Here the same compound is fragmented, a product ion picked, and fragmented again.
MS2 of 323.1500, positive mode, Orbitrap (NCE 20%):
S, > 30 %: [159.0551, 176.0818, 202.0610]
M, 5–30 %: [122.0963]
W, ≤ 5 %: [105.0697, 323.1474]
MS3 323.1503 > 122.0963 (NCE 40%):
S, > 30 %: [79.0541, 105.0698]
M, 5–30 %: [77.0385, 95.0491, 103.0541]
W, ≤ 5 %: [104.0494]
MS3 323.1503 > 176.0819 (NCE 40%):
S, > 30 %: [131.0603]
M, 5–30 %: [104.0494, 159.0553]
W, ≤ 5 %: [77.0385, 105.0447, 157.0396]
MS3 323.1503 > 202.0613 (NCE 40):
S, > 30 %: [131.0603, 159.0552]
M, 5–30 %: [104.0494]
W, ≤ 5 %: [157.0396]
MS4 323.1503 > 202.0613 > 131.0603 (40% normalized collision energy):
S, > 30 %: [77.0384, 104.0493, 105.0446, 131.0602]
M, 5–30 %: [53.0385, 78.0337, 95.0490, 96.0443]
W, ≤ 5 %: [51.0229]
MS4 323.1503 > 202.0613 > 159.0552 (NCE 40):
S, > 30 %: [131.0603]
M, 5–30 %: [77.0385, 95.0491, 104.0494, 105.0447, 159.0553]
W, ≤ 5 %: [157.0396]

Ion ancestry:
C18H19N4O2+ -(C10H7N3O2)-> C8H12N+
C18H19N4O2+ -(C9H9NO)-> C9H10N3O+
C18H19N4O2+ -(C8H11N)-> C10H8N3O2+ -(C2HNO2)-> C8H7N2+
C18H19N4O2+ -(C8H11N)-> C10H8N3O2+ -(CHNO)-> C9H7N2O+
Adduct	[M+H]+
Formula	C18H18N4O2
Smiles	O=C(NCCc1ccccc1)NCc1nccnc1-c1ccoc1
Name	3-{[3-(furan-3-yl)pyrazin-2-yl]methyl}-1-(2-phenylethyl)urea
